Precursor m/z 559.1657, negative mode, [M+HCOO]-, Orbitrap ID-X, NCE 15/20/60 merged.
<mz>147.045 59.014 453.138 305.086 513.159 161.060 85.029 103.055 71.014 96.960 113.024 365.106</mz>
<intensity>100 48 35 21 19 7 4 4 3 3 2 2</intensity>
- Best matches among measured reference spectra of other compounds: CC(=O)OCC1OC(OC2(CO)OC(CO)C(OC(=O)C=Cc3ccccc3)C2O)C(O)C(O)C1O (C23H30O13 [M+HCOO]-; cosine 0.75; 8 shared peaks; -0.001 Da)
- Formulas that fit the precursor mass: C21H26N10O2S2 (-1.3 ppm), C23H30O13 (-2.2 ppm), C19H31F5O8S (+3.0 ppm), C21H23FN10O3S (+3.0 ppm), C27H28ClF5O2 (-4.5 ppm); 238 CHNOPSFCl formulas within 5 ppm
- Which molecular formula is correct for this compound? C23H30O13
- Do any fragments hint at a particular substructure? 113.024 = hexuronic-acid or hexose ring fragment, 59.014 = acetate or sugar cross-ring ion
- What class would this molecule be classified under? Cinnamic acids and derivatives / Cinnamic acid esters
- In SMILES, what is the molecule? CC(=O)OC1C(CO)OC(CO)(OC2OC(COC(=O)C=Cc3ccccc3)C(O)C(O)C2O)C1O
